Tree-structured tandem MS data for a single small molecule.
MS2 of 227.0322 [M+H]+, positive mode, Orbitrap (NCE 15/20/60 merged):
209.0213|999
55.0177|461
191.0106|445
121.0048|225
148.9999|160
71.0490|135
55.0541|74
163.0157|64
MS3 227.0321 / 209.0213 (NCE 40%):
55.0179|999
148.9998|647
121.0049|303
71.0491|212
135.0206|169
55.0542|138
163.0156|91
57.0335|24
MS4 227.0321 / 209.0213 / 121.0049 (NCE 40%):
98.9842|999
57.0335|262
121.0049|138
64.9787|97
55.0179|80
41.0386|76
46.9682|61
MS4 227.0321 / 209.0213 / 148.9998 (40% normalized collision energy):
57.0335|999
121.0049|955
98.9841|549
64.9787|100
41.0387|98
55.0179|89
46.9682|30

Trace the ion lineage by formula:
C6H12O7P+, minus H2O gives C6H10O6P+, minus C3H4O3 gives C3H6O3P+
C6H12O7P+, minus H2O gives C6H10O6P+, minus C2H4O2 gives C4H6O4P+
Q: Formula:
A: C6H11O7P
Q: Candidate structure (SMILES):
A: O=C(O)CCC(CP(=O)(O)O)C(=O)O
